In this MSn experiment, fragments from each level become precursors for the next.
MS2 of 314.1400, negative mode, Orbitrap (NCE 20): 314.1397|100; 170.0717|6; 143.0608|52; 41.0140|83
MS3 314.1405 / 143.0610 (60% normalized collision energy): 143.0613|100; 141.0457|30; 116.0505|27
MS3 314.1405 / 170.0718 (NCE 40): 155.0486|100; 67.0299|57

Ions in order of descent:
C19H16N5-, minus C10H9N3 gives C9H7N2-
C19H16N5-, minus C9H8N2 gives C10H8N3-
Ionization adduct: [M-H]-. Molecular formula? C19H17N5. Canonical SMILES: N(C#N)C(=NC(C)c1ccccc1)Nc1cccc2ncccc12.
